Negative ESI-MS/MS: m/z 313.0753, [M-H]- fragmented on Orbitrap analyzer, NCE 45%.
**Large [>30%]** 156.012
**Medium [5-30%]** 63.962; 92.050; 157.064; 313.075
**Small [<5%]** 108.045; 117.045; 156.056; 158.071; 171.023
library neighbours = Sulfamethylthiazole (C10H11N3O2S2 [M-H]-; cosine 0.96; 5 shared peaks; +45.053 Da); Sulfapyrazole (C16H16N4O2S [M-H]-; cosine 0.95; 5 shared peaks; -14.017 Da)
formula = C15H14N4O2S
name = sulfaphenazole
smiles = Nc1ccc(S(=O)(=O)Nc2ccnn2-c2ccccc2)cc1
